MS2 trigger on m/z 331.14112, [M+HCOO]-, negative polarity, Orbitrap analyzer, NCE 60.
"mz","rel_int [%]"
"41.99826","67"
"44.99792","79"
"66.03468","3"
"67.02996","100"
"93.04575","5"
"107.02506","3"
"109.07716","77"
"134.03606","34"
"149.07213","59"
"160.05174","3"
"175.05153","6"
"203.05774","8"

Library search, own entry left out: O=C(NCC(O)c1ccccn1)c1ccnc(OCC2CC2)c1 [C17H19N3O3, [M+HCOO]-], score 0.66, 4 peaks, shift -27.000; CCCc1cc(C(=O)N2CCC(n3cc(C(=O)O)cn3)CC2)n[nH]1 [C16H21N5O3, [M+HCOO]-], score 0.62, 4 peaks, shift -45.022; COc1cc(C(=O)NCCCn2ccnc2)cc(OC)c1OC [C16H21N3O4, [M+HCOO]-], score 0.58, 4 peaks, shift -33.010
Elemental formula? C15H18N4O2
What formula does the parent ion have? C16H19N4O4-
Suggested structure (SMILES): Cc1ccc(C(N)=O)cc1NC(=O)c1cnn(C(C)C)c1
